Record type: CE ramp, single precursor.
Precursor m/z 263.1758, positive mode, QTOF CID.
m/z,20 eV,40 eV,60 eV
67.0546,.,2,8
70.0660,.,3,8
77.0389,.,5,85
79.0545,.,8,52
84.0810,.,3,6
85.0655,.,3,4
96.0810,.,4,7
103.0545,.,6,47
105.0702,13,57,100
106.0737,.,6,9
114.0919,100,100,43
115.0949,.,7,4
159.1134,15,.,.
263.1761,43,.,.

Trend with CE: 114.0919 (C6H12NO+) dominant early, 105.0702 (C8H9+) dominant late.
Fragmented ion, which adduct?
[M+H]+
Which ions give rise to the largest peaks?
159.1134 C7H15N2O2+, 114.0919 C6H12NO+, 105.0702 C8H9+, 103.0545 C8H7+, 79.0545 C6H7+, 77.0389 C6H5+
Which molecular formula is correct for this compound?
C15H22N2O2
Structure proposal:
CC(NC(=O)CN1CCCC1CO)c1ccccc1
